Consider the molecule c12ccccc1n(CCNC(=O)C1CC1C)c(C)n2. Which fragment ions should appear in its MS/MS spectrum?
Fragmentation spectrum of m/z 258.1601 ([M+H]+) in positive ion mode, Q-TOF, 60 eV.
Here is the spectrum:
#m/z  intensità  assegnazione
65.038  0.07  C5H5+
68.025  0.04
83.049  1.00  C5H7O+
92.050  0.38  C6H6N+
111.068  0.16  C6H9NO+
126.092  0.17  C7H12NO+
133.077  0.54  C8H9N2+
Ion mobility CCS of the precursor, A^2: 156.5
